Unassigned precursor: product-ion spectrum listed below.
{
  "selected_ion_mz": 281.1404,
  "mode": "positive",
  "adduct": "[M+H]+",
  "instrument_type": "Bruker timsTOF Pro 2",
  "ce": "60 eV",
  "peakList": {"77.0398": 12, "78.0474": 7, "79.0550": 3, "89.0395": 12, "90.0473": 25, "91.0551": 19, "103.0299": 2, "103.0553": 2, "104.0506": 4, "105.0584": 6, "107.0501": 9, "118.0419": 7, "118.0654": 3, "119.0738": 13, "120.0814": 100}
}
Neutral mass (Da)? 280.1324. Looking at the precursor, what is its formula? C16H17N4O+. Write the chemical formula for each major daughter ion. 120.0814 C8H10N+, 119.0738 C8H9N+, 91.0551 C7H7+, 90.0473 C7H6+, 77.0398 C6H5+. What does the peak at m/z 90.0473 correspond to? C7H6+. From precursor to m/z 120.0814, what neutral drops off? C8H7N3O. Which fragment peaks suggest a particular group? 91.0551 = benzyl/tropylium; 77.0398 = phenyl. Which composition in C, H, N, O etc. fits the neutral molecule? C16H16N4O. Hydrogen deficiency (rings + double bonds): 11. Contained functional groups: amide, aniline nitrogen, nitrile, benzene ring, pyridine. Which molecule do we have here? 4-{[(5-cyanopyridin-2-yl)(methyl)amino]methyl}-N-methylbenzamide. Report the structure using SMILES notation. c1(N(C)Cc2ccc(C(=O)NC)cc2)ccc(C#N)cn1.
